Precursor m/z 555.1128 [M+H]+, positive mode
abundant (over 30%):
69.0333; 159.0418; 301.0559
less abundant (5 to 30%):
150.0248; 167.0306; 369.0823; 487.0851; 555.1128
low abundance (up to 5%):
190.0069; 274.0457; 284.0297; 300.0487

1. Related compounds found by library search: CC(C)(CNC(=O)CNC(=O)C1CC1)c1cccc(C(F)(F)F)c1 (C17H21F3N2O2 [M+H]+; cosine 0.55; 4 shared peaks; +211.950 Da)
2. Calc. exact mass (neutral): 554.1036
3. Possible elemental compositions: C25H24ClN6O3PS (-0.3 ppm), C17H26ClF3N4O9S (-1.1 ppm), C18H33Cl2F4O6PS (+1.2 ppm), C27H18F4N4O3S (+3.5 ppm); 399 CHNOPSFCl formulas within 5 ppm
4. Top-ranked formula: C27H18F4N4O3S
5. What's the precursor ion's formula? C27H19F4N4O3S+
6. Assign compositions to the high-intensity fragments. 301.0559 C14H10FN4OS+, 159.0418 C8H6F3+, 69.0333 C4H5O+
7. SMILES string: N#Cc1c(Oc2ccc(F)c(NC(=O)Cc3cccc(C(F)(F)F)c3)c2)ccc2nc(NC(=O)C3CC3)sc12
8. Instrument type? Orbitrap ID-X
9. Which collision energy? merged NCE 20/30/60
